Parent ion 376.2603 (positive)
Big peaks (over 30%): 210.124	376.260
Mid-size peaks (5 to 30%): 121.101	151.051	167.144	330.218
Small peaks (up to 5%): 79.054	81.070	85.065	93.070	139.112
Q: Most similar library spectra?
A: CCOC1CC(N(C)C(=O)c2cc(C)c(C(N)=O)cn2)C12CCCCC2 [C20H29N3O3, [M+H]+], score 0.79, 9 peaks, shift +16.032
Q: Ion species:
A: [M+H]+
Q: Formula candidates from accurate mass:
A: C21H33N3O3 (+2.2 ppm), C11H31F2N9O3 (+3.3 ppm), C26H33NO (-8.5 ppm); 21 CHNOPSFCl formulas within 10 ppm
Q: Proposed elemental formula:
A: C21H33N3O3
Q: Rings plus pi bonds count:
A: 7
Q: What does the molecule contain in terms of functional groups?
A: amide, imidazole
Q: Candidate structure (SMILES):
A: CCCN(C(=O)c1cn2c(n1)COCC2)C1CC(OCC)C12CCCCC2
Q: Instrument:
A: Bruker timsTOF Pro 2
Q: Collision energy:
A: 20 eV
Q: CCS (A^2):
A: 195.1
